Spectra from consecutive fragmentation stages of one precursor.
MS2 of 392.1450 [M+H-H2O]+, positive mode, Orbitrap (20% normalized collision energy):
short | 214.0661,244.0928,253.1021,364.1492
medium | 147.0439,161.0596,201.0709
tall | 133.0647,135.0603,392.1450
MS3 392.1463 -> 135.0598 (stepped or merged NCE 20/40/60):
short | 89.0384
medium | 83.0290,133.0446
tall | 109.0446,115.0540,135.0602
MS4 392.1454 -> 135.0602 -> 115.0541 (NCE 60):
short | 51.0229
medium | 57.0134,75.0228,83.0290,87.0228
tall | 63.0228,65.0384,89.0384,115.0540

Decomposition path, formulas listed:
C24H20F2NO2+ -(C15H12FNO2)-> C9H8F+ -(FH)-> C9H7+
Question: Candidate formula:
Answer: C24H21F2NO3
Question: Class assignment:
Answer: Organoheterocyclic compounds > Lactams > Beta lactams
Question: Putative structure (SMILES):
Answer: O=C1C(CCC(O)c2ccc(F)cc2)C(c2ccc(O)cc2)N1c1ccc(F)cc1
Question: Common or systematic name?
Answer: 1-(4-Fluorophenyl)-3-(3-(4-fluorophenyl)-3-hydroxypropyl)-4-(4-hydroxyphenyl)azetidin-2-one
